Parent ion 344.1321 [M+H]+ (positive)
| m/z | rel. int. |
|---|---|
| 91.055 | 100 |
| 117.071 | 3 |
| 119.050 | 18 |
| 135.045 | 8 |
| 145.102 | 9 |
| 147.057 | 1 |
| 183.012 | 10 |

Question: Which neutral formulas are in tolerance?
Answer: C19H21NO3S (+1.8 ppm), C11H25N3O5S2 (+3.7 ppm), C10H20F2N5O4P (+7.9 ppm); 63 CHNOPSFCl formulas within 10 ppm
Question: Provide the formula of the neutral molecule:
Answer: C19H21NO3S
Question: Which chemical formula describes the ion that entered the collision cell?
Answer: C19H22NO3S+
Question: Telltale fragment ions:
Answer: 91.055 = benzyl/tropylium
Question: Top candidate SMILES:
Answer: O=S(=O)(NCC1(c2ccccc2)CCC1)c1ccc2c(c1)CCO2
Question: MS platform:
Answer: Bruker timsTOF Pro 2
Question: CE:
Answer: 40 eV
Question: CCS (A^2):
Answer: 178.0
